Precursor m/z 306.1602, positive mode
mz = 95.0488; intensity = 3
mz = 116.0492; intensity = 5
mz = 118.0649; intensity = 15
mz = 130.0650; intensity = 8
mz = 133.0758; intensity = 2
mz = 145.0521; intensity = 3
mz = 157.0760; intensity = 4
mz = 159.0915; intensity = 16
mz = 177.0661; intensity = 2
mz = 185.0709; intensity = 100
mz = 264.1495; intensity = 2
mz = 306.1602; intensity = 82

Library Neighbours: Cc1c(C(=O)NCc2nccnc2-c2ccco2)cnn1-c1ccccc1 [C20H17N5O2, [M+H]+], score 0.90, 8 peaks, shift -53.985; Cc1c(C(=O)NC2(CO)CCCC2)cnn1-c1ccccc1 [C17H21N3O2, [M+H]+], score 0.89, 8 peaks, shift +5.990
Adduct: [M+H]+
Formula: C19H19N3O
Smiles: CCc1ccccc1NC(=O)c1cnn(-c2ccccc2)c1C
Instrument: Orbitrap ID-X
Collision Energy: stepped or merged NCE 20/30/60
